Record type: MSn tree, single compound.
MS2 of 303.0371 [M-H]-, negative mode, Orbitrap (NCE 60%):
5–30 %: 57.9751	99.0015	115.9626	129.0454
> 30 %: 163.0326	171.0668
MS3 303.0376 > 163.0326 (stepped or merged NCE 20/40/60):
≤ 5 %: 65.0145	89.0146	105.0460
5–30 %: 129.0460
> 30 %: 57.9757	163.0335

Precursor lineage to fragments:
C13H11N4OS2- -(C5H4N2OS)-> C8H7N2S-
1. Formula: C13H12N4OS2
2. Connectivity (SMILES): Cc1cc(C)c(C#N)c(SCC(=O)Nc2nccs2)n1
